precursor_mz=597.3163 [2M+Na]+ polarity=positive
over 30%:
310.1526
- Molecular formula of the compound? C16H21N3O2
- Which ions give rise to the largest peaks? 310.1526 C16H21N3NaO2+
- Instrument: Bruker timsTOF Pro 2
- Which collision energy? stepped 20/40/60 eV
- Collision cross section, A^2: 237.5
